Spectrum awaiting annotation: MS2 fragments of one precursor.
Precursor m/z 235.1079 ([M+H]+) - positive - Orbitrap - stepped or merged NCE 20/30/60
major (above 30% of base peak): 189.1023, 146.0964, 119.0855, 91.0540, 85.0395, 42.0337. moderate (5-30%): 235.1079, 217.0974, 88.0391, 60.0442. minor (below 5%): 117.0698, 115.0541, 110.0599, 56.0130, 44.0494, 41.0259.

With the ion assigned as [M+H]+, the free molecule has mass 235.1079 - 1.0073 = 234.1006.
4 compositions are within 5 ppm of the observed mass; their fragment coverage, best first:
C12H14N2O3 +0.8 ppm, 100%
C10H16F2N2S +1.7 ppm, 40%
C9H15FN2O4 -4.1 ppm, 31%
C7H15ClN6O +4.4 ppm, 28%
m/z 189.1023 is explained by C12H14N2O3 as C11H13N2O+; no subformula of C10H16F2N2S matches it.
We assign C12H14N2O3, which fits the MS/MS peaks best (+0.8 ppm; RDBE = 7).
With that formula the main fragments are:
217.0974 C12H13N2O2+, loss of water (H2O)
189.1023 C11H13N2O+, loss of formic acid (or H2O + CO) (CH2O2)
146.0964 C10H12N+, loss of C2H3NO3
119.0855 C9H11+, loss of C3H4N2O3
91.0540 C7H7+, loss of C5H8N2O3; benzyl/tropylium
88.0391 C3H6NO2+, loss of C9H9NO
85.0395 C3H5N2O+, loss of C9H10O2
60.0442 C2H6NO+, loss of C10H9NO2
42.0337 C2H4N+, loss of C10H11NO3
Putative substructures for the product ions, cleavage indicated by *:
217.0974 *C(=O)CN1CCC(c2ccccc2)NC1=O
189.1023 *CN1CCC(c2ccccc2)NC1=O
119.0855 *CCC(*)c1ccccc1
91.0540 *C(*)c1ccccc1
Record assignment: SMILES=N1C(=O)N(CC(=O)O)CCC1c1ccccc1; formula=C12H14N2O3
